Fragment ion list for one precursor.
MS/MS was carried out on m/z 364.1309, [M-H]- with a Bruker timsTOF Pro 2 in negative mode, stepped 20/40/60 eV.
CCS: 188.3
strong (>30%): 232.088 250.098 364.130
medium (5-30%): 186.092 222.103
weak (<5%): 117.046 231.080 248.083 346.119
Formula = C20H19N3O4
Name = 4-{[2-(3-hydroxyquinoxalin-2-yl)-5-methylphenyl]carbamoyl}butanoic acid
Smiles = Cc1ccc(-c2nc3ccccc3nc2O)c(NC(=O)CCCC(=O)O)c1
